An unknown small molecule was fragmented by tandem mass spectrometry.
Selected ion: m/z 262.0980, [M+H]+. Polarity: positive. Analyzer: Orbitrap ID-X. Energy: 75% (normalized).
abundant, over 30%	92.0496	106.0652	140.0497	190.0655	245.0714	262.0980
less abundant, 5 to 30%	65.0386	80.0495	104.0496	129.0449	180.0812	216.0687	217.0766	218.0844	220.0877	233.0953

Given [M+H]+, one obtains M = 262.0980 - 1.0073 = 261.0907 Da.
8 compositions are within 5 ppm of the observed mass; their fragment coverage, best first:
C16H11N3O +2.0 ppm, 100%
C8H15N5O3S +4.5 ppm, 70%
C8H13ClFN7 +0.9 ppm, 60%
C8H12F5N3O +2.6 ppm, 56%
Given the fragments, C16H11N3O is the most plausible formula (+2.0 ppm; RDBE 13).
Breaking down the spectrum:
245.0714 C16H9N2O+, loss of ammonia (H3N)
233.0953 C15H11N3+, loss of CHO
218.0844 C15H10N2+, loss of CH2NO
217.0766 C15H9N2+, loss of CH3NO
216.0687 C15H8N2+, loss of CH4NO
Substructures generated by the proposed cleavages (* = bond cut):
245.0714 *c1ccc2nc3c4ccccc4c(=N)cc-3oc2c1
The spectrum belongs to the C16H11N3O compound N=c1cc2oc3cc(N)ccc3nc-2c2ccccc12.
Which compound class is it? Benzoxazines / Phenoxazines
